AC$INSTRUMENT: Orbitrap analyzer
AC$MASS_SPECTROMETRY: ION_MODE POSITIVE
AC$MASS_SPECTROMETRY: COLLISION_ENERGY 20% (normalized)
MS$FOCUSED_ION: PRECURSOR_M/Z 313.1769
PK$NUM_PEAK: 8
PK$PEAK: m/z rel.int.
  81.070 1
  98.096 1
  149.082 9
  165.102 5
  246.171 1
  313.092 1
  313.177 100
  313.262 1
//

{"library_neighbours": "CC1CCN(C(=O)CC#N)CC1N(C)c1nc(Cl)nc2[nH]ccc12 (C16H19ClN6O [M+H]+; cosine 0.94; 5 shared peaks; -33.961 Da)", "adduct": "[M+H]+", "candidate_formulas": "C16H20N6O (-0.8 ppm), C14H30FO2PS (+2.6 ppm), C11H20F4N6 (+3.4 ppm); 15 CHNOPSFCl formulas within 5 ppm", "formula": "C16H20N6O", "class": "Piperidines / N-acylpiperidines", "groups": "amide; nitrile; piperidine; pyrimidine", "name": "Tofacitinib", "smiles": "CC1CCN(C(=O)CC#N)CC1N(C)c1ncnc2[nH]ccc12"}
